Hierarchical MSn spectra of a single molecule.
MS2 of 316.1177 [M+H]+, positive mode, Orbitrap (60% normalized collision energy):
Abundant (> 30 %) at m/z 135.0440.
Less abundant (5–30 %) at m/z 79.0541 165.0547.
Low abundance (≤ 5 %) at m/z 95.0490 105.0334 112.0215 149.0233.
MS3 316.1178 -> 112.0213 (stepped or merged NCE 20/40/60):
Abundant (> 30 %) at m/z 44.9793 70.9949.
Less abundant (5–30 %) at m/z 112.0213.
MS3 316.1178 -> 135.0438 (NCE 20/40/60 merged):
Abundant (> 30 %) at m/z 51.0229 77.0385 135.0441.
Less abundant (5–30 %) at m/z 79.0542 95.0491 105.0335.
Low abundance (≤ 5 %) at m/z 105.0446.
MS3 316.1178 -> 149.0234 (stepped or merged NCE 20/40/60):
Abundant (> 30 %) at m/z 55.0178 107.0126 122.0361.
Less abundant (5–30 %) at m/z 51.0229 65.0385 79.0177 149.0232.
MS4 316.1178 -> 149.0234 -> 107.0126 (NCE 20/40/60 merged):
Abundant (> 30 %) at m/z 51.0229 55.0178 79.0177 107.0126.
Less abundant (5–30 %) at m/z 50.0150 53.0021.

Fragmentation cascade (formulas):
C17H18NO5+ -(C9H11NO3)-> C8H7O2+
C17H18NO5+ -(C9H13NO2)-> C8H5O3+ -(C2H2O)-> C6H3O2+
Molecular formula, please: C17H17NO5
Predicted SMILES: c1(CNC(=O)c2c(OC)cccc2OC)ccc2c(c1)OCO2
